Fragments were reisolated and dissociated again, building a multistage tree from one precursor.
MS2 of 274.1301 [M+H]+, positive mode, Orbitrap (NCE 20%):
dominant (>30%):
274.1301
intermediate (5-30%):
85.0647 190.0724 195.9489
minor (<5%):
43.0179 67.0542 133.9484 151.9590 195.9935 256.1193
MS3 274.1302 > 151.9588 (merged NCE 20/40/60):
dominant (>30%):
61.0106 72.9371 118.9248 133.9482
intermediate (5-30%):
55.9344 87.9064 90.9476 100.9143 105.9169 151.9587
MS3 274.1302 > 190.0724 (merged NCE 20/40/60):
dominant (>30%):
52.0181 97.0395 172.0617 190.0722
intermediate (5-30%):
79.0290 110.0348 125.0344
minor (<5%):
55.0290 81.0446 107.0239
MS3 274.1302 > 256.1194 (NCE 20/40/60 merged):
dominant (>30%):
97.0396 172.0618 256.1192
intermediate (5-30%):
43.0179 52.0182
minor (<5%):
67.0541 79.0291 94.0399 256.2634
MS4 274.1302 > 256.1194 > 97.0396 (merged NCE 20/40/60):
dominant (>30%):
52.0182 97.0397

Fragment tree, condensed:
C13H16N5O2+ -(C5H8O)-> C8H8N5O+
C13H16N5O2+ -(H2O)-> C13H14N5O+
Formula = C13H15N5O2
Smiles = O=C(Nc1cnn(CC2CCCO2)c1)c1cnccn1
